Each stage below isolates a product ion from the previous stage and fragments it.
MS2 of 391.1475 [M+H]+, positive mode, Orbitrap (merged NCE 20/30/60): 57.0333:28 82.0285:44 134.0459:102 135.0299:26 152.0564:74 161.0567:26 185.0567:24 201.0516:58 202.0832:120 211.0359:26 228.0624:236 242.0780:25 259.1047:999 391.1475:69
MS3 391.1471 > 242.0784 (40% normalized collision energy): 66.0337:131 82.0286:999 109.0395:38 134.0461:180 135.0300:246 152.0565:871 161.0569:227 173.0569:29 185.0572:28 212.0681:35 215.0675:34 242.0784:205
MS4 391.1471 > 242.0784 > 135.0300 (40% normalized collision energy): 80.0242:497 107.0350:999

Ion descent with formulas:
C15H19N8O5+ -(C5H11NO4)-> C10H8N7O+
FORMULA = C15H18N8O5
NAME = Regadenoson
SMILES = CNC(=O)c1cnn(-c2nc(N)c3ncn(C4OC(CO)C(O)C4O)c3n2)c1
